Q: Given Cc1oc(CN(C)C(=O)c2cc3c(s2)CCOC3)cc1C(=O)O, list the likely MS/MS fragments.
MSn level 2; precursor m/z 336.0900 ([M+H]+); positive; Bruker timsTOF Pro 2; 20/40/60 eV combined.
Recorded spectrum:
strong (>30%): 121.0285 137.0058 139.0393 167.0167
medium (5-30%): 79.0182 93.0336 109.0107 198.0584
weak (<5%): 210.0590
